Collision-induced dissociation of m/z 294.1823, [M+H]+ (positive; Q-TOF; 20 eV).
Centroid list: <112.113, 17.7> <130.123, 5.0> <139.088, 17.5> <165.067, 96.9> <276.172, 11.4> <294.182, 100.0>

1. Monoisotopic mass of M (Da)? 293.1739
2. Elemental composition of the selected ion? C15H24N3O3+
3. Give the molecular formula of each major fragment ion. 276.172 C15H22N3O2+, 165.067 C8H9N2O2+, 139.088 C7H11N2O+, 130.123 C7H16NO+, 112.113 C7H14N+
4. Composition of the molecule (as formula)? C15H23N3O3
5. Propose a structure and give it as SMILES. C(NC(=O)Nc1cc(C)cnc1OC)C1(O)CCCCC1
